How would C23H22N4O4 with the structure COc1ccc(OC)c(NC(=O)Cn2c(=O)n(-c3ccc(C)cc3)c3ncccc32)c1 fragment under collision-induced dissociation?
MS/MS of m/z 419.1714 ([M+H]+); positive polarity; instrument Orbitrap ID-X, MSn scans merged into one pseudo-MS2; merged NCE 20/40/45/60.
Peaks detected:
strong (>30%): 78.0337 210.1026 238.0974 419.1707
medium (5-30%): 51.0229 93.0446 211.0866
weak (<5%): 65.0385 91.0541 105.0446 168.0682 183.0916 195.0916 223.0741 239.1052 266.0924
